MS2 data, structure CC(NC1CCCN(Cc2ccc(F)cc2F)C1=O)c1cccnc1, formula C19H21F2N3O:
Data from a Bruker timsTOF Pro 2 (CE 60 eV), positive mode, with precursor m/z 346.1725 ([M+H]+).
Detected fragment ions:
large [above 30% of base peak]	127.036, 106.065
medium [5-30%]	78.034, 77.038, 79.054, 80.050, 70.065, 108.081
small [below 5%]	93.058, 101.020, 107.029
Ion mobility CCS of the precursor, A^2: 174.4
